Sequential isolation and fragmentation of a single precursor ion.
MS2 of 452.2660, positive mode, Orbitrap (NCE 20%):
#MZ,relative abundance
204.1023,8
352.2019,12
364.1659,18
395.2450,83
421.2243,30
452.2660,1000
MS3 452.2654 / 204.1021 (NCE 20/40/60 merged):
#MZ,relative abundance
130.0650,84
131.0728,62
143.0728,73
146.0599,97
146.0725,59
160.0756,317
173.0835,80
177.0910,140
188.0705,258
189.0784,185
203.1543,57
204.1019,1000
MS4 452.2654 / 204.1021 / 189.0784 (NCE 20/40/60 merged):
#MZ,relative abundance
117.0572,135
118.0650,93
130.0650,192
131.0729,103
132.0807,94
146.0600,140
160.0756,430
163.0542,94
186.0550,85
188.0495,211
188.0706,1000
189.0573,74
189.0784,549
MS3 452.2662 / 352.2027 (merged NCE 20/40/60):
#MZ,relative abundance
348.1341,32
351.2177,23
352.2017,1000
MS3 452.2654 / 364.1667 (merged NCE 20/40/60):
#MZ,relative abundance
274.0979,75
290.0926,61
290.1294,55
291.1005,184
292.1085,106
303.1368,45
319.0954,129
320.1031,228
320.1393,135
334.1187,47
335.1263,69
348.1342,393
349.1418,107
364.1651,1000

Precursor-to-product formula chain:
C25H34N5O3+, minus C13H20N4O gives C12H14NO2+, minus CH3 gives C11H11NO2+
C25H34N5O3+, minus C4H8N2O gives C21H26N3O2+
C25H34N5O3+, minus C4H12N2 gives C21H22N3O3+
{"adduct": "[M+H]+", "formula": "C25H33N5O3", "smiles": "CNC(=O)N1N=C(c2ccc(N3CCN(C)CC3)cc2)c2cc(OC)c(OC)cc2CC1C", "name": "(rac)-BAY1238097"}
